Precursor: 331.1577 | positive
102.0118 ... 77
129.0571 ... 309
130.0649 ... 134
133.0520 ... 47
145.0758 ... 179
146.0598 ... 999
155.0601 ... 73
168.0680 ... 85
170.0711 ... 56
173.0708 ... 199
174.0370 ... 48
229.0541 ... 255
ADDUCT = [M+H]+
FORMULA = C17H22N4OS
FRAGMENTS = 229.0541 C11H9N4S+; 170.0711 C10H8N3+; 133.0520 C8H7NO+
SMILES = CCCCCCSc1nnc2c(n1)OC(C)Nc1ccccc1-2
INSTRUMENT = Orbitrap ID-X
COLLISION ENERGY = NCE 60
